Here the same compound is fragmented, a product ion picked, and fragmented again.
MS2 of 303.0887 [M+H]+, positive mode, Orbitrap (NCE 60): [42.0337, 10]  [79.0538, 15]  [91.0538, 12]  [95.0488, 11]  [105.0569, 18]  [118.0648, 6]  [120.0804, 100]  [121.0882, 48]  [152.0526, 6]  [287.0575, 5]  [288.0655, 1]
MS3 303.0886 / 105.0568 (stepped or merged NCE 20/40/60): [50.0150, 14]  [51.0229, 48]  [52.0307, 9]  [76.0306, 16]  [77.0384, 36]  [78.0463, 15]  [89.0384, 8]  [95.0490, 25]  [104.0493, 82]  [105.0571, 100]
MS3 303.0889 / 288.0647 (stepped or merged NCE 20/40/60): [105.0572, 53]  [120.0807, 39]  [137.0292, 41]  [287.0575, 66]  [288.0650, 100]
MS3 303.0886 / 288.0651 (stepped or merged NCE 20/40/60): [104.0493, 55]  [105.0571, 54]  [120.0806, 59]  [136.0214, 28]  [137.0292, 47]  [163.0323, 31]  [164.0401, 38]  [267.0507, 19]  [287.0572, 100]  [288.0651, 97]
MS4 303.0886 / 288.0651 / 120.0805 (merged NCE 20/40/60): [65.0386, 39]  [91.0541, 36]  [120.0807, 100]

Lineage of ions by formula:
C12H14F3N4S+, minus CH3 gives C11H11F3N4S+, minus C3HF3N3S gives C8H10N+
- Top-ranked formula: C12H13F3N4S
- Write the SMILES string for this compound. CN(C)c1cccc(-n2c(C(F)(F)F)nn(C)c2=S)c1
